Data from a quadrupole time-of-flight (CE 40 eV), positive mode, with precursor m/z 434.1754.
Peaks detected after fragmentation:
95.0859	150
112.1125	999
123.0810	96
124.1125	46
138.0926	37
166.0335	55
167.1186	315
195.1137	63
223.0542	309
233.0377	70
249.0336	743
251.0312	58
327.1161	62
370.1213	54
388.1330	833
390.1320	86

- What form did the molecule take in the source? [M+H]+
- what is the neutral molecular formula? C21H27N3O5S
- Annotated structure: CCOC(=O)c1c(NC(=O)CN2C(=O)NC3(CCC(C)CC3)C2=O)sc2c1CCC2
